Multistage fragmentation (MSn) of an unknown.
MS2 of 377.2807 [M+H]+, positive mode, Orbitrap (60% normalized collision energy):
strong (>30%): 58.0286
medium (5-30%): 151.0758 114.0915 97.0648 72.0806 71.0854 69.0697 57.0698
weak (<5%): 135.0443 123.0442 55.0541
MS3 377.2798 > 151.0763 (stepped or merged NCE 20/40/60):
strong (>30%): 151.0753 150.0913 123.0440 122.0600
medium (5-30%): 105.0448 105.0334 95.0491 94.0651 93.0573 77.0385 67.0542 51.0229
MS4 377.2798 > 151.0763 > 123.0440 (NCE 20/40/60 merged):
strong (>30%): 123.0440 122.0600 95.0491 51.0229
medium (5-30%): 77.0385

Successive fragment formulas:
C22H37N2O3+ -(C13H26N2O)-> C9H11O2+ -(C2H4)-> C7H7O2+
Question: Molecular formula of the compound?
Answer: C22H36N2O3
Question: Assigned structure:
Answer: CCOc1cc(CNC2CCC(C)CC2)ccc1OCC(=O)NC(C)(C)C
